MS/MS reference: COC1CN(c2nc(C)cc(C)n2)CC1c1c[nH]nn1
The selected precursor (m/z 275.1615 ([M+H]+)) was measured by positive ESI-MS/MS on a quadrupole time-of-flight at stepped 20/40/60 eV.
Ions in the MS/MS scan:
strong, 30-100%: 136.087 148.088 174.103 275.162 | medium, 5-30%: 107.061 186.103 215.130
Ion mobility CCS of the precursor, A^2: 165.0
